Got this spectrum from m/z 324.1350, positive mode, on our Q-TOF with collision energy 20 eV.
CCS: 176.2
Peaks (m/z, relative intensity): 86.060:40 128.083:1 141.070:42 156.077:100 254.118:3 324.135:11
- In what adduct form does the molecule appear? [M+H]+
- How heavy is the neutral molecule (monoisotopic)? 323.1270
- Ion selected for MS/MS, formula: C18H18N3O3+
- Which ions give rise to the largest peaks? 254.118 C16H16NO2+; 156.077 C6H10N3O2+; 141.070 C11H9+; 86.060 C4H8NO+
- The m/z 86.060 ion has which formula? C4H8NO+
- Identify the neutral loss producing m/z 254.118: C2H2N2O
- Which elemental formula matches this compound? C18H17N3O3
- What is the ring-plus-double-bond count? 12
- Notes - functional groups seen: amide, benzene ring, morpholine
- Structure, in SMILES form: O=C(Cc1ccc2ccccc2c1)N1CCOCC1c1ncon1
